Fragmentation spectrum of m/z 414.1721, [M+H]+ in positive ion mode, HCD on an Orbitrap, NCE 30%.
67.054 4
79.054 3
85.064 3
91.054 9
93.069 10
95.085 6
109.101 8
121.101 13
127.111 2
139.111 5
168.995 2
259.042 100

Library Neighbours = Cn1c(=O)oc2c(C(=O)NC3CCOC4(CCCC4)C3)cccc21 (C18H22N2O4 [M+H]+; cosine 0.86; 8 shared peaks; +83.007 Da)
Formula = C23H27NO4S
Diagnostic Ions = 91.054 = benzyl/tropylium
Smiles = CC1(CNC(=O)c2cccc(S(=O)(=O)Cc3ccccc3)c2)CCOC1C1CC1
